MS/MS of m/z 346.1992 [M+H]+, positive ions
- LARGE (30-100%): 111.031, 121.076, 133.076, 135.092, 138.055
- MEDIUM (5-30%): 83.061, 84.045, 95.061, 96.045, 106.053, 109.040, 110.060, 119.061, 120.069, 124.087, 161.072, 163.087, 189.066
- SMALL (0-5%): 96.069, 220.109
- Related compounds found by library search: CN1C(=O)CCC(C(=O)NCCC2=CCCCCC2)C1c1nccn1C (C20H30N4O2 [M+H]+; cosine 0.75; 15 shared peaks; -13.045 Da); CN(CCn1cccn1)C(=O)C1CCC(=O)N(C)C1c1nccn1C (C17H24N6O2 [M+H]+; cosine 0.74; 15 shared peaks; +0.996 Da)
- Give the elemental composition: C16H23N7O2
- Structure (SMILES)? CC(C)n1ncnc1NC(=O)C1CCC(=O)N(C)C1c1nccn1C
- Which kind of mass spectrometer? Bruker timsTOF Pro 2
- Energy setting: 60 eV
- Collision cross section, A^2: 182.2
